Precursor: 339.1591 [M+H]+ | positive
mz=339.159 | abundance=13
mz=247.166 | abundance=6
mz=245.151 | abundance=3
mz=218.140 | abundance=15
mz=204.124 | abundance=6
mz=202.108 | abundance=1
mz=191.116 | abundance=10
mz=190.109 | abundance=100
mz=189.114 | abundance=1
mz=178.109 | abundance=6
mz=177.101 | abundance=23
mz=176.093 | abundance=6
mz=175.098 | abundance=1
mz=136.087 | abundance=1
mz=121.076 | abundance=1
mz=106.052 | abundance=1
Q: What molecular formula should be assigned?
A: C14H22N6O2S
Q: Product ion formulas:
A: 218.140 C11H16N5+; 191.116 C9H13N5+; 190.109 C9H12N5+; 178.109 C8H12N5+; 177.101 C8H11N5+
Q: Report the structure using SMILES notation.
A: CCS(=O)(=O)N1CCN(c2nnc(-c3cccn3C)n2C)CC1
Q: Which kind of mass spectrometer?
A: Orbitrap ID-X
Q: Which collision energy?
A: NCE 45%
